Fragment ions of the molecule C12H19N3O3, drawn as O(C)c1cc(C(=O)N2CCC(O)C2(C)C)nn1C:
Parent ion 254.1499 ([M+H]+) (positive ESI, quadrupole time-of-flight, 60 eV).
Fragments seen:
over 30% | 124.028 139.051
5 to 30% | 81.045 96.032
up to 5% | 77.039 79.029 79.055 81.070
